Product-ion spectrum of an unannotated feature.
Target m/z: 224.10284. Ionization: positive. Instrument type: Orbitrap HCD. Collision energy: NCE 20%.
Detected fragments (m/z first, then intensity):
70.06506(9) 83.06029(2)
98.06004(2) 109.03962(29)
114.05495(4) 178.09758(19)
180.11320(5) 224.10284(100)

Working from [M+H]+: M = 224.10284 - 1.0073 = 223.0956 Da.
5 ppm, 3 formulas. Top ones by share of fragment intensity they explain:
C8H15F2N3S +0.4 ppm, 17%
C10H13N3O3 -0.6 ppm, 100%
C5H14ClN7O +3.3 ppm, 19%
Under C10H13N3O3, m/z 178.09758 reads as C9H12N3O+; under C5H14ClN7O it has no valid formula.
The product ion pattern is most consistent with C10H13N3O3 (mass error -0.6 ppm, RDBE 6).
Product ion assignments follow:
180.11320 C9H14N3O+, loss of carbon dioxide (CO2)
178.09758 C9H12N3O+, loss of formic acid (or H2O + CO) (CH2O2)
114.05495 C5H8NO2+, loss of C5H6N2O
109.03962 C5H5N2O+, loss of C5H9NO2
70.06506 C4H8N+, loss of C6H6N2O3; pyrrolinium (proline/pyrrolidine immonium)
Matched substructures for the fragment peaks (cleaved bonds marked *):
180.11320 *C1CCCN1C(=O)c1ccnn1C
178.09758 *C1CCCN1C(=O)c1ccnn1C
114.05495 *N1CCCC1C(=O)O
109.03962 *C(=O)c1ccnn1C
Formula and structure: C10H13N3O3; Cn1nccc1C(=O)N1CCCC1C(=O)O
